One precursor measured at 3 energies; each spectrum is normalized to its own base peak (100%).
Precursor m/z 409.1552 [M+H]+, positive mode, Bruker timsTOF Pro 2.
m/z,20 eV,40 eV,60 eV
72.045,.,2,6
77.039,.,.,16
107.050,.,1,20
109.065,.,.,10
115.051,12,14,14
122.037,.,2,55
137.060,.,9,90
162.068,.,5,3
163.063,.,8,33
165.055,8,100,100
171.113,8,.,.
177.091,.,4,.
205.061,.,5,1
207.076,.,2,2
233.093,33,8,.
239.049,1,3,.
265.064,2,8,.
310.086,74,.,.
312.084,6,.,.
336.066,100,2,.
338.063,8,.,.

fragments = 336.066 C14H14N3O5S+; 310.086 C13H16N3O4S+; 137.060 C8H9O2+; 115.051 C4H7N2O2+; 107.050 C7H7O+; 77.039 C6H5+
formula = C18H24N4O5S
smiles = COc1cc(OC)cc(-c2nnc(SC(C)C(=O)NC(=O)NC(C)(C)C)o2)c1
